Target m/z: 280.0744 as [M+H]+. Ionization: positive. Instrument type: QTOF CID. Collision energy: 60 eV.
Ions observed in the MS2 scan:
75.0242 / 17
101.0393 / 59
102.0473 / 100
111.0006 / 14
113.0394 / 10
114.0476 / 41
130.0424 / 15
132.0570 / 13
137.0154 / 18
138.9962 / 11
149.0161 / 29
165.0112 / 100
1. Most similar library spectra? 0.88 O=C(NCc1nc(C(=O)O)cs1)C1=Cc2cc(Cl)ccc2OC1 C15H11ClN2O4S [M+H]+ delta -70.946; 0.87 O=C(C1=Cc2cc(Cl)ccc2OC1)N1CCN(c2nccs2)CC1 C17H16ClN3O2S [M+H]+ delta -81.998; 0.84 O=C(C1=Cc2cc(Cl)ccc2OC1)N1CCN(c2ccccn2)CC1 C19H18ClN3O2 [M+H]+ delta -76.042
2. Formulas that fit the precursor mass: C13H6FN7 (+0.9 ppm), C14H14ClNO3 (+3.2 ppm), C8H9N9OS (+7.3 ppm); 40 CHNOPSFCl formulas within 10 ppm
3. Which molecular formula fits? C14H14ClNO3
4. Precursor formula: C14H15ClNO3+
5. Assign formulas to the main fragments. 165.0112 C9H6ClO+, 149.0161 C9H6Cl+, 137.0154 C8H6Cl+, 114.0476 C9H6+, 111.0006 C6H4Cl+, 102.0473 C8H6+, 101.0393 C8H5+, 75.0242 C6H3+
6. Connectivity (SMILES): O=C(C1=Cc2cc(Cl)ccc2OC1)N1CCOCC1
